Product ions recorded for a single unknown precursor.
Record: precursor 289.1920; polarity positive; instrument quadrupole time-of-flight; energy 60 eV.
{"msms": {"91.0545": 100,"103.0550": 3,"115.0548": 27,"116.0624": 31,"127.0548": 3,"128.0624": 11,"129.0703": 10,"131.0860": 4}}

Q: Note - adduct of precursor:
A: [M+H]+
Q: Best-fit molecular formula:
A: C17H24N2O2
Q: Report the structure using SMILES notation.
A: NC(=O)CC1(O)CCCN(Cc2ccccc2C2CC2)C1
Q: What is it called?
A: 2-{1-[(2-cyclopropylphenyl)methyl]-3-hydroxypiperidin-3-yl}acetamide
